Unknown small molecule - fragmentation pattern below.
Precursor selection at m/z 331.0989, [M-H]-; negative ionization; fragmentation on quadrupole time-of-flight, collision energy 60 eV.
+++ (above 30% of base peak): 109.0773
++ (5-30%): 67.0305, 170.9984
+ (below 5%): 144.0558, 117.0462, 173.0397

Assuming [M-H]-, subtracting the adduct gives 331.0989 + 1.0073 = 332.1062 Da for the neutral.
formula_candidates=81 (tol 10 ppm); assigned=C14H16N6O2S; error=+1.9 ppm; rdbe=10
Peak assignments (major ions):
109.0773 C6H9N2-, loss of C8H6N4O2S
67.0305 C3H3N2-, loss of C11H12N4O2S
These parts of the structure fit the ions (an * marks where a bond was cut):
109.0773 *c1cnn(C(C)C)c1
67.0305 *c1cnn(*)c1
Best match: N-(1-phenyl-1H-1,2,4-triazol-3-yl)-1-(propan-2-yl)-1H-pyrazole-4-sulfonamide (C14H16N6O2S), SMILES CC(C)n1cc(S(=O)(=O)Nc2ncn(-c3ccccc3)n2)cn1
